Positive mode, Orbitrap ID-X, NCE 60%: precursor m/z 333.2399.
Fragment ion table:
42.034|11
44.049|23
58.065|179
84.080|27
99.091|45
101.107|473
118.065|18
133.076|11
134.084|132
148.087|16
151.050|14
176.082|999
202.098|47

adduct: [M+H]+
formula: C17H28N6O
smiles: CN1CCN(C(=O)NCc2ccnc(N3CCN(C)CC3)c2)CC1
